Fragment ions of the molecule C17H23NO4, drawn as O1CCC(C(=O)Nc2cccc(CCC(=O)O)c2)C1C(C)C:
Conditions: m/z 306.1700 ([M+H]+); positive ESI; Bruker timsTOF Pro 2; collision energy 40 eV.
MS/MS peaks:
69.034  100, 95.086  328, 106.066  238, 120.081  268, 128.050  237, 132.045  86, 146.061  289, 148.076  1000
CCS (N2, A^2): 173.1
